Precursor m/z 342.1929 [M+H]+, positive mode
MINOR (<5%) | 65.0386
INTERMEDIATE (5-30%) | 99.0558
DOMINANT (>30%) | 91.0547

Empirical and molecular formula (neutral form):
C18H23N5O2
Any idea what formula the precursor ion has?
C18H24N5O2+
To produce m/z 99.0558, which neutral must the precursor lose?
C14H17N3O
Peaks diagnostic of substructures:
91.0547 = benzyl/tropylium
Candidate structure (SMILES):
CC(NC(=O)N1CCNC(=O)CC1)c1cnn(Cc2ccccc2)c1
Instrument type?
Bruker timsTOF Pro 2
Which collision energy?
60 eV
CCS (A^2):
179.1
